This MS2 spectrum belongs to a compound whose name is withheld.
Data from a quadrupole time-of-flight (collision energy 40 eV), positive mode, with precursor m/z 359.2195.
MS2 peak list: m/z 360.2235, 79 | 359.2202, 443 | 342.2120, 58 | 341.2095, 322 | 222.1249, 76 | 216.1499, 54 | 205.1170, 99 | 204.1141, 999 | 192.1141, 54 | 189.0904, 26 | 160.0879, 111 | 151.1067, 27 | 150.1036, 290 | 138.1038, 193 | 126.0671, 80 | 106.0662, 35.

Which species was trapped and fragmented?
[M+H]+
Assigned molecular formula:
C18H26N6O2
Suggested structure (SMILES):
Cc1nc(C)c(C)c(NCC2CC(c3nnc4n3CCOC4)CC2O)n1
